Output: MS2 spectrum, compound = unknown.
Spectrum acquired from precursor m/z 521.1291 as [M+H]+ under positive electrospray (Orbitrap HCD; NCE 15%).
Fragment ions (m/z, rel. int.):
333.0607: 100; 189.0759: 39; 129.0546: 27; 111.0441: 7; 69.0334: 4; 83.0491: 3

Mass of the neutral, [M+H]+ basis: 521.1291 - 1.0073 = 520.1218 Da
303 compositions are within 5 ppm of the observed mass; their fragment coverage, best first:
C20H20F4N4O8 +0.2 ppm, 100%
C24H15F3N8O3 -0.2 ppm, 100%
C24H24O13 +0.3 ppm, 100%
Equal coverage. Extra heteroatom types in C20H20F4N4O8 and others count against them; C24H24O13 stands (+0.3 ppm, RDBE 13).
Fragment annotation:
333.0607 C16H13O8+, loss of C8H12O5
189.0759 C8H13O5+, loss of C16H12O8
129.0546 C6H9O3+, loss of C18H16O10
111.0441 C6H7O2+, loss of C18H18O11
69.0334 C4H5O+, loss of C20H20O12
Substructure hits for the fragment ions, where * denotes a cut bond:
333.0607 *Oc1c(-c2cc(O)c(OC)c(O)c2)oc2cc(O)cc(O)c2c1=O
189.0759 *C1OC(C)C(OC(C)=O)C(O)C1O
111.0441 *c1cc(O)c(*)c(O)c1
Formula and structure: C24H24O13; COc1c(O)cc(-c2oc3cc(O)cc(O)c3c(=O)c2OC2OC(C)C(OC(C)=O)C(O)C2O)cc1O
Isomeric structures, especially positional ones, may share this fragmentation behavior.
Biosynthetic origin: Shikimates and Phenylpropanoids; Flavonoids; Flavonols
It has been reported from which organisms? Syzygium cumini
